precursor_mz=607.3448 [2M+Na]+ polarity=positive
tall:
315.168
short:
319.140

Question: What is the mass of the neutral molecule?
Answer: 292.1787
Question: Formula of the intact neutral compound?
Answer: C16H24N2O3
Question: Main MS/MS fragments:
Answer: 315.168 C16H24N2NaO3+
Question: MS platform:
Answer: Bruker timsTOF Pro 2
Question: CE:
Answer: stepped 20/40/60 eV
Question: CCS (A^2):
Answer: 234.4
